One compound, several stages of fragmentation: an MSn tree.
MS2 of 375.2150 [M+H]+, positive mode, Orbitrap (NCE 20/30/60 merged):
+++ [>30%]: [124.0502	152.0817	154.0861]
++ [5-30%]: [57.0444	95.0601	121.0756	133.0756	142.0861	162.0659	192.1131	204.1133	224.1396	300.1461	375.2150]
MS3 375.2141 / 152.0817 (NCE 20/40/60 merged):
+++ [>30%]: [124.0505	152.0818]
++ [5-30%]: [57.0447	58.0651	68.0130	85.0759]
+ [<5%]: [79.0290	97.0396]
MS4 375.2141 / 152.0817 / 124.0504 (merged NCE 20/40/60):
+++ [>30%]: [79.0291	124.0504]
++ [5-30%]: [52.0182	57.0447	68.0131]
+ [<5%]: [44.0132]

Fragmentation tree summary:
C18H27N6O3+, minus C11H17N3O2 gives C7H10N3O+, minus C2H4 gives C5H6N3O+
Question: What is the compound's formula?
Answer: C18H26N6O3
Question: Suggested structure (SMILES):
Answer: CCOc1cc(NCC2CC(=O)N(CCOC)C2c2cnn(C)c2)ncn1
